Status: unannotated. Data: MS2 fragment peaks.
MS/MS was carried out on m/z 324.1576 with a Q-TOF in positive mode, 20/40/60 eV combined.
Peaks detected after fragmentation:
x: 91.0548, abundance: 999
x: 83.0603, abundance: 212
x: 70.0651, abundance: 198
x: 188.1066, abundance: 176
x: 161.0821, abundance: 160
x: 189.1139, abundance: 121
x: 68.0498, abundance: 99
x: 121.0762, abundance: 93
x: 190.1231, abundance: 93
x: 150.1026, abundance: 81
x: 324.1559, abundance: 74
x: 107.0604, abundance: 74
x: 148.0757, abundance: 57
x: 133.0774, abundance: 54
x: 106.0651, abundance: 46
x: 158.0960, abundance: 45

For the [M+H]+ case the neutral comes to 324.1576 - 1.0073 = 323.1503 Da.
Elemental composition C16H17N7O (+2.7 ppm, RDBE 12), picked from 35 formulas within 10 ppm.
The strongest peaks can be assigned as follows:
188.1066 C12H14NO+, loss of C4H4N6
91.0548 C7H7+, loss of C9H11N7O; benzyl/tropylium
83.0603 C4H7N2+, loss of C12H11N5O
70.0651 C4H8N+, loss of C12H10N6O; pyrrolinium (proline/pyrrolidine immonium)
68.0498 C4H6N+, loss of C12H12N6O
Bond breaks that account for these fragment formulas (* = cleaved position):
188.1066 *C1CCN(C(=O)Cc2ccccc2)C1
91.0548 *Cc1ccccc1
83.0603 *NC1CCN(*)C1
70.0651 *C1CCN(*)C1
So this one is 2-phenyl-1-[3-({[1,2,3,4]tetrazolo[1,5-b]pyridazin-6-yl}amino)pyrrolidin-1-yl]ethan-1-one, C16H17N7O, with SMILES O=C(Cc1ccccc1)N1CCC(Nc2ccc3nnnn3n2)C1.
